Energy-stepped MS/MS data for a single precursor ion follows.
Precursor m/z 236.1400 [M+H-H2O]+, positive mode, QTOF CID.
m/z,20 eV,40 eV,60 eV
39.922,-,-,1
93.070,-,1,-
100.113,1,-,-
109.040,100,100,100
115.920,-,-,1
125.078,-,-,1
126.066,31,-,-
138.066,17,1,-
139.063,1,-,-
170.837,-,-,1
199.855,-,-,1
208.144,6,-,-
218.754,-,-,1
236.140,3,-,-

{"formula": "C12H19N3O3", "name": "2-ethyl-2-{[(5-methyl-1H-pyrazol-3-yl)formamido]methyl}butanoic acid", "smiles": "CCC(CC)(CNC(=O)c1cc(C)[nH]n1)C(=O)O"}
